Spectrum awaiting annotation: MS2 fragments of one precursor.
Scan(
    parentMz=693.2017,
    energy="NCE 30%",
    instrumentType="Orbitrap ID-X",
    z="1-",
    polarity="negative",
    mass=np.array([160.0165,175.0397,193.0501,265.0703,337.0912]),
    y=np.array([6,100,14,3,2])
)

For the [M-H]- case the neutral comes to 693.2017 + 1.0073 = 694.2090 Da.
681 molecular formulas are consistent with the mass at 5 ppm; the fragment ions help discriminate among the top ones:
C29H38N6O10S2 -0.2 ppm, 100%
C40H30F4N2O5 -0.2 ppm, 100%
C32H38O17 -2.8 ppm, 100%
Tied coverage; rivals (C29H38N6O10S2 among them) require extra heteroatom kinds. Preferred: C32H38O17, -2.8 ppm, RDBE 14.
Which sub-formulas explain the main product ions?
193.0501 C10H9O4-, loss of C22H28O13
175.0397 C10H7O3-, loss of C22H30O14
160.0165 C9H4O3-, loss of C23H33O14
Identification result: helonioside A (C32H38O17) with SMILES COc1cc(C=CC(=O)OCC2OC(CO)(OC3OC(CO)C(O)C(O)C3O)C(OC(=O)C=Cc3ccc(O)c(OC)c3)C2O)ccc1O.
Classify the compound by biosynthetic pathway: Shikimates and Phenylpropanoids; Phenylpropanoids (C6-C3); Cinnamic acids and derivatives
Found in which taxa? Smilax china, Smilax bracteata and 1 more
